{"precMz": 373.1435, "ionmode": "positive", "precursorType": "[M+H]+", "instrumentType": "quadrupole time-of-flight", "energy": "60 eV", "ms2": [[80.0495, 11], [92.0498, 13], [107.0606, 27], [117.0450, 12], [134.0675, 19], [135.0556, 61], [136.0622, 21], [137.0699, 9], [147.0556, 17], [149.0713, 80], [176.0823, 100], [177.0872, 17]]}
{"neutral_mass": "372.1353", "precursor_ion": "C19H22ClN4O2+", "fragments": "176.0823 C9H10N3O+; 149.0713 C8H9N2O+; 147.0556 C8H7N2O+; 117.0450 C7H5N2+; 80.0495 C5H6N+", "formula": "C19H21ClN4O2", "rdbe": "11", "groups": "tertiary amine; aniline nitrogen; benzene ring; pyrrolidine; furan; pyrimidine; aryl chloride", "smiles": "C1(Oc2cccc(Cl)c2)CCN(Cc2nc(N)c3c(C)c(C)oc3n2)C1"}
